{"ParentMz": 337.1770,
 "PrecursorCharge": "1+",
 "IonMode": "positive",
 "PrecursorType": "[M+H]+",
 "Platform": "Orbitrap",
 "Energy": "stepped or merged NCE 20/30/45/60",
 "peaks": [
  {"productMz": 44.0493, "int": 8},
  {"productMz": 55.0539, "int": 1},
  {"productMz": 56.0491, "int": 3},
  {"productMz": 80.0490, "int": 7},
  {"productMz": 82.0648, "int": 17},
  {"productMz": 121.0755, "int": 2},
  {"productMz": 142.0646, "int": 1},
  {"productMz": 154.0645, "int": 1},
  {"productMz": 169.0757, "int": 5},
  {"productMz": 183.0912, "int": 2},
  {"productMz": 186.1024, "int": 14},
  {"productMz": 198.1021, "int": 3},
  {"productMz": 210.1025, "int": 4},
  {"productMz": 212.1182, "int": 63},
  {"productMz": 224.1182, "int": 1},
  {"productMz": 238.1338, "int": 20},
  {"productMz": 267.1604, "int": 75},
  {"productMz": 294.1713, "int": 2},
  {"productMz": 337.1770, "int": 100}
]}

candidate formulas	C18H20N6O (-0.4 ppm), C20H23F3O (-1.1 ppm), C16H29ClO5 (-1.9 ppm), C23H22F2 (+2.3 ppm); 20 CHNOPSFCl formulas within 5 ppm
formula	C18H20N6O
fragments	267.1604 C16H19N4+, 238.1338 C15H16N3+, 212.1182 C13H14N3+
smiles	Cc1ccccc1-c1ccc(N2CCN(Cc3nnco3)CC2)nn1
